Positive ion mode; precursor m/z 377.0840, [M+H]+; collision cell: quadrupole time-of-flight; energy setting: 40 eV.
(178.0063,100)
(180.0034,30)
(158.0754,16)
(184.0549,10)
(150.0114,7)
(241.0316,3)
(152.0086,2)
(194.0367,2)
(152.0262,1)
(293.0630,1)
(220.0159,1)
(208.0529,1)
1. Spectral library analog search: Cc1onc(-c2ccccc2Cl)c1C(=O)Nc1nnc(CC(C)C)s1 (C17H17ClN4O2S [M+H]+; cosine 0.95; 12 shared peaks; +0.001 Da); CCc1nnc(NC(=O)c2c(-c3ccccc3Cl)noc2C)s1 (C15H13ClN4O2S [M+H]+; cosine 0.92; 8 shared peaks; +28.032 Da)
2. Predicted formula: C17H17ClN4O2S
3. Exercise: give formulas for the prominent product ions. 158.0754 C6H12N3S+; 150.0114 C6H4N3S+
4. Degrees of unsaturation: 11
5. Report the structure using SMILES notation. CCCCc1nnc(NC(=O)c2c(-c3ccccc3Cl)noc2C)s1
